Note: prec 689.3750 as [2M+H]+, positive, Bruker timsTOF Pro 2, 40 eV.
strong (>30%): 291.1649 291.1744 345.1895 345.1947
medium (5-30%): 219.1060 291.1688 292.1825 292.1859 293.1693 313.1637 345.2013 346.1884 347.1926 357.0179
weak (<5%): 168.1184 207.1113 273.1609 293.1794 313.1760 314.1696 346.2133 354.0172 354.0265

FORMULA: C18H24N4O3
FRAGMENTS: 273.1609 C16H21N2O2+
SMILES: COCCN1C(=O)NC2CN(Cc3ccc(C#N)c(OC)c3)CCC21
NAME: 4-{[(3aR,7aS)-1-(2-methoxyethyl)-2-oxo-octahydro-1H-imidazo[4,5-c]pyridin-5-yl]methyl}-2-methoxybenzonitrile
